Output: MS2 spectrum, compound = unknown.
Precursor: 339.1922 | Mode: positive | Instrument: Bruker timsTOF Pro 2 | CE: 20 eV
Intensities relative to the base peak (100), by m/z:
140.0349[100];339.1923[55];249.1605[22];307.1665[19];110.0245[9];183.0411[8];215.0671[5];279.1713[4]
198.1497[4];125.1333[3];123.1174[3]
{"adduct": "[M+H]+", "formula": "C17H26N2O5", "smiles": "COC(=O)c1ncoc1COCC(=O)NCC1(C)CCCCCC1", "name": "methyl 5-[({[(1-methylcycloheptyl)methyl]carbamoyl}methoxy)methyl]-1,3-oxazole-4-carboxylate"}
